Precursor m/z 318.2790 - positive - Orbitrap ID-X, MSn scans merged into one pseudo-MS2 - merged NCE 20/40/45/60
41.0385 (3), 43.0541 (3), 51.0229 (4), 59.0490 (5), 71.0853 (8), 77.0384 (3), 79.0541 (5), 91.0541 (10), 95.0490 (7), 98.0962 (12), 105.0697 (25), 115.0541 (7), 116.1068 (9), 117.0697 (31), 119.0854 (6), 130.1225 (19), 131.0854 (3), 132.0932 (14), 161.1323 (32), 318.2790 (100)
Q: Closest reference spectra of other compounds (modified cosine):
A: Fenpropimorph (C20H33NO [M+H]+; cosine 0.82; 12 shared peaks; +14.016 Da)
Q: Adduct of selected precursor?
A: [M+H]+
Q: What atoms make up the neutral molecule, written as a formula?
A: C21H35NO
Q: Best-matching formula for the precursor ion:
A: C21H36NO+
Q: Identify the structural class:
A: Benzene and substituted derivatives / Phenylpropanes
Q: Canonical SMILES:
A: CCC(C)(C)c1ccc(CC(C)CN2CC(C)OC(C)C2)cc1
Q: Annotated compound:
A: Amorolfine
